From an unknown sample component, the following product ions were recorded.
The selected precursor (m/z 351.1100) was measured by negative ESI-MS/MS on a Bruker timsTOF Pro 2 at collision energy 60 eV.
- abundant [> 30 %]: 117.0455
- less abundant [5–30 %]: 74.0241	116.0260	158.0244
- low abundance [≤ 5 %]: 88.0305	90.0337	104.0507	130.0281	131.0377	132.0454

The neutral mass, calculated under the [M-H]- assumption, is 351.1100 + 1.0073 = 352.1173 Da.
Q: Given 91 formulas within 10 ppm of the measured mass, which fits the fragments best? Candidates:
C18H16N4O4 +0.3 ppm, 100%
C11H16N10O2S -1.6 ppm, 100%
C13H17ClN8O2 +2.8 ppm, 100%
Parsimony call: C18H16N4O4 (+0.3 ppm, RDBE 13) beats C11H16N10O2S, which covers the fragments equally but needs more heteroatom kinds.
Going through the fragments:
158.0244 C9H4NO2-, loss of C9H11N3O2
132.0454 C8H6NO-, loss of C10H9N3O3
117.0455 C7H5N2-, loss of C11H10N2O4
88.0305 C7H4-, loss of C11H11N4O4
74.0241 C2H4NO2-, loss of C16H11N3O2; glycinate
Fragment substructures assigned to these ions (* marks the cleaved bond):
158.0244 *C(=O)Cc1ccc(NC(*)=O)cc1
117.0455 *c1n[nH]c2ccccc12
88.0305 *Cc1ccc(*)cc1
74.0241 *NCC(=O)O
Identity: 2-{2-[4-(1H-indazole-3-amido)phenyl]acetamido}acetic acid, C18H16N4O4, structure O=C(O)CNC(=O)Cc1ccc(NC(=O)c2n[nH]c3ccccc23)cc1.
